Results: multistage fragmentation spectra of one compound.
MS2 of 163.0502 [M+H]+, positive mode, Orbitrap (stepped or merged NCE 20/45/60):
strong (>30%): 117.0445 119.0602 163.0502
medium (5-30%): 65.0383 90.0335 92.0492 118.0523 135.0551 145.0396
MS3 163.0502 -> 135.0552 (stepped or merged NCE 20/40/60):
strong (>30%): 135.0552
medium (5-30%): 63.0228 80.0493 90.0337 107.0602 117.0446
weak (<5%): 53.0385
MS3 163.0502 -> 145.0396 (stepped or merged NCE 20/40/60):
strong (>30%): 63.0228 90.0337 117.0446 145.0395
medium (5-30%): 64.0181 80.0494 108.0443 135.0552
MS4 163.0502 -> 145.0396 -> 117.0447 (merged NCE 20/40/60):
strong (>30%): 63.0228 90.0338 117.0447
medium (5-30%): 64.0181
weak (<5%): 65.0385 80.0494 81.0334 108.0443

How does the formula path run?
C8H7N2O2+ -(CO)-> C7H7N2O+
C8H7N2O2+ -(H2O)-> C8H5N2O+ -(CO)-> C7H5N2+
Give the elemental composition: C8H6N2O2. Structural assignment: c12cccnc1[nH]cc2C(=O)O.
